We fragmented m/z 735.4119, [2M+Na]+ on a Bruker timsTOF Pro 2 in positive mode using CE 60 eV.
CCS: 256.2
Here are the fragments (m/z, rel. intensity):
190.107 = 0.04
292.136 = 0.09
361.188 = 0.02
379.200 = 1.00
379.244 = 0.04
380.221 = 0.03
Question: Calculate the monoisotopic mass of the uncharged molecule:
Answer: 356.2100
Question: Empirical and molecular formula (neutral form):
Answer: C21H28N2O3
Question: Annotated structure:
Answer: COc1ccc(CN2CCCC(O)(CC(=O)N(C)C)C2)c2ccccc12
